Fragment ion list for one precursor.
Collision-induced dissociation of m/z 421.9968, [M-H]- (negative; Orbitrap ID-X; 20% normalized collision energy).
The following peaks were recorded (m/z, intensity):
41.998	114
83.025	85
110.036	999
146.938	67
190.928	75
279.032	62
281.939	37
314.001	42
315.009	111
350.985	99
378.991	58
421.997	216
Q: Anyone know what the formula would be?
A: C17H12Cl3N5O2
Q: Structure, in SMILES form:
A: NC(=O)c1nnn(Cc2cc(Cl)c(C(=O)c3ccc(Cl)cc3)c(Cl)c2)c1N
Q: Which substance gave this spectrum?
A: Carboxyamidotriazole
